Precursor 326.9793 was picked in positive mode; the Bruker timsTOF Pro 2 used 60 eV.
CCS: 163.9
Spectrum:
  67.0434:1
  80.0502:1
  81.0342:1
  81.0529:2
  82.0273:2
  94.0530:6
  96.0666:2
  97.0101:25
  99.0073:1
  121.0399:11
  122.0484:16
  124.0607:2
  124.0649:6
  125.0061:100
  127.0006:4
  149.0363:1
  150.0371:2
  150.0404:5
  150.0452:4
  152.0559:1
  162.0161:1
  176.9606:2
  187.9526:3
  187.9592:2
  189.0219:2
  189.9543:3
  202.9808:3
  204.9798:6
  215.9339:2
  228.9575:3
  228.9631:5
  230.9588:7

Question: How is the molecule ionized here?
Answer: [M+H]+
Question: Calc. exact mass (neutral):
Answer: 325.9725
Question: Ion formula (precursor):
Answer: C12H12BrN2O2S+
Question: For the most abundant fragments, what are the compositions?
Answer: 125.0061 C6H5OS+; 122.0484 C6H6N2O+; 121.0399 C6H5N2O+; 97.0101 C5H5S+; 94.0530 C5H6N2+
Question: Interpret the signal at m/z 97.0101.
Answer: C5H5S+
Question: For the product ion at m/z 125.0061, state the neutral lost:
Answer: C6H7BrN2O
Question: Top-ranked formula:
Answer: C12H11BrN2O2S
Question: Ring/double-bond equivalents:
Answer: 8
Question: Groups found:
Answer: amide; pyridine; thiophene; aryl bromide
Question: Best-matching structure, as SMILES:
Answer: Cc1ccsc1C(=O)Nc1cc(Br)c(=O)n(C)c1
Question: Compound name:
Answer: N-(5-bromo-1-methyl-6-oxo-1,6-dihydropyridin-3-yl)-3-methylthiophene-2-carboxamide
